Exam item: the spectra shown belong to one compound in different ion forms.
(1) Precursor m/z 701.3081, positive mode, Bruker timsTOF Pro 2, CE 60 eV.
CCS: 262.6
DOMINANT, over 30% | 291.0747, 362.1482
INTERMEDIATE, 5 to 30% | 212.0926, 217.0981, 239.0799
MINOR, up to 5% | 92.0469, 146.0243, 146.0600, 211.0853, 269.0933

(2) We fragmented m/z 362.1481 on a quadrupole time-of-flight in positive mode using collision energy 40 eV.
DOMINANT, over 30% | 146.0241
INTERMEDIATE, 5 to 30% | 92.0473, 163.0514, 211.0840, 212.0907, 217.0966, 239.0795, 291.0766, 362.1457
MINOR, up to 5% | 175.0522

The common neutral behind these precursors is 339.1594 from 701.3081 as [2M+Na]+; 339.1589 from 362.1481 as [M+Na]+.
1. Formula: C19H21N3O3
2. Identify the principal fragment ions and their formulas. from the [M+Na]+ precursor, 291.0766 C17H11N2O3+, 239.0795 C12H12N2NaO2+, 217.0966 C12H13N2O2+, 212.0907 C11H13N2NaO+, 146.0241 C8H4NO2+
3. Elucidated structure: c12onc(C(=O)Nc3ccccc3C(=O)N3CCCC3)c1CCCC2
4. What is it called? N-[2-(pyrrolidine-1-carbonyl)phenyl]-4,5,6,7-tetrahydro-1,2-benzoxazole-3-carboxamide
